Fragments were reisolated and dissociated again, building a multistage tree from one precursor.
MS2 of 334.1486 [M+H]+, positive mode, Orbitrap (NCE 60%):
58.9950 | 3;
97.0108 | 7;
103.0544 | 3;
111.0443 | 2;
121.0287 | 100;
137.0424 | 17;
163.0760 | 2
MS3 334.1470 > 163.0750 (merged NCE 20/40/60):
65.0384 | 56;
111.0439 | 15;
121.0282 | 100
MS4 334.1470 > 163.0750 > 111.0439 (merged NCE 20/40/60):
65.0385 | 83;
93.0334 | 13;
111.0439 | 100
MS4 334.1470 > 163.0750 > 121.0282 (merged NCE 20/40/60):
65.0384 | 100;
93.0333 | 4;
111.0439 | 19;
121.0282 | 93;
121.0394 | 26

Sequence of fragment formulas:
C18H24NO3S+ -(C8H13NOS)-> C10H11O2+ -(C4H4)-> C6H7O2+
C18H24NO3S+ -(C8H13NOS)-> C10H11O2+ -(C3H6)-> C7H5O2+
Identify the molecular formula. C18H23NO3S. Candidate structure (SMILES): CC(C)Oc1ccc(C(=O)NCC(C)(O)Cc2ccsc2)cc1.
